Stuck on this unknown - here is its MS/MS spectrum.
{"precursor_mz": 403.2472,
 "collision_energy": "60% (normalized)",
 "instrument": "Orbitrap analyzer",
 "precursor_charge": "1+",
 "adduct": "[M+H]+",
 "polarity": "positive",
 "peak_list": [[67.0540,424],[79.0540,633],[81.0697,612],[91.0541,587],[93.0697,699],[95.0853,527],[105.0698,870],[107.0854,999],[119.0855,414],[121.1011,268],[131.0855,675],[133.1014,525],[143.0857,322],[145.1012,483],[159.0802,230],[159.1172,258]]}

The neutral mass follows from [M+H]+ as 403.2472 - 1.0073 = 402.2399 Da.
The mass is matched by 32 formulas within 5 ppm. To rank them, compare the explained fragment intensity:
C25H35FOS +1.6 ppm, 100%
C24H34O5 -1.7 ppm, 100%
C15H28F2N10O -4.1 ppm, 100%
C20H30N6O3 +4.9 ppm, 100%
Fragment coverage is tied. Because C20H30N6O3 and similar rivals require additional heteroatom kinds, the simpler C24H34O5 is chosen (-1.7 ppm; RDBE 8).
Main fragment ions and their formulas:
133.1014 C10H13+, loss of C14H22O5
131.0855 C10H11+, loss of C14H24O5
107.0854 C8H11+, loss of C16H24O5
105.0698 C8H9+, loss of C16H26O5
95.0853 C7H11+, loss of C17H24O5
93.0697 C7H9+, loss of C17H26O5
91.0541 C7H7+, loss of C17H28O5
81.0697 C6H9+, loss of C18H26O5
79.0540 C6H7+, loss of C18H28O5
Structure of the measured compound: Gamabufotalin, C24H34O5, CC12CCC(O)CC1CCC1C2C(O)CC2(C)C(c3ccc(=O)oc3)CCC12O.
From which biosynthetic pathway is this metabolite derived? Terpenoids > Steroids
